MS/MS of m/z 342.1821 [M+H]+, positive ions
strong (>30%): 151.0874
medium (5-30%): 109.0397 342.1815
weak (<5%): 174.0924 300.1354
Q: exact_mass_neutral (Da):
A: 341.1739
Q: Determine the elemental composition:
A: C19H23N3O3
Q: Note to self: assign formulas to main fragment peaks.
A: 151.0874 C8H11N2O+, 109.0397 C5H5N2O+
Q: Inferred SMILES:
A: Cc1c(C(=O)OCC2CC(=O)N(c3ccccc3)C2)cnn1C(C)C
Q: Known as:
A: (5-oxo-1-phenylpyrrolidin-3-yl)methyl 5-methyl-1-(propan-2-yl)-1H-pyrazole-4-carboxylate
Q: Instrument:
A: Bruker timsTOF Pro 2
Q: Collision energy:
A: 20 eV
Q: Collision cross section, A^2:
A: 172.7
